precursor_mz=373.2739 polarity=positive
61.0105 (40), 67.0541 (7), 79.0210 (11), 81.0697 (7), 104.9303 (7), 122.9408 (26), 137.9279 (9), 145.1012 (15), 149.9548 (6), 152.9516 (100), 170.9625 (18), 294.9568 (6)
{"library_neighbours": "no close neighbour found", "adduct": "[M+H-H2O]+", "neutral_mass": "390.2770", "candidate_formulas": "C24H38O4 (+0.5 ppm), C17H38N6O2S (-1.3 ppm), C21H39FO5 (-2.5 ppm), C22H43FS2 (-4.7 ppm), C12H33F3N10O (-4.9 ppm); 13 CHNOPSFCl formulas within 5 ppm", "formula": "C24H38O4", "fragments": "145.1012 C11H13+; 81.0697 C6H9+; 67.0541 C5H7+", "rdbe": "6", "class": "Bile acids, alcohols and derivatives", "groups": "carboxylic acid, ketone, alcohol, steroid-type tetracycle", "smiles": "C1(O)CCC2(C)C(CCC3C2CC(=O)C2(C)C(C(C)CCC(=O)O)CCC32)C1", "name": "12-Ketolithocholic acid", "instrument": "Orbitrap ID-X", "collision_energy": "NCE 60%"}
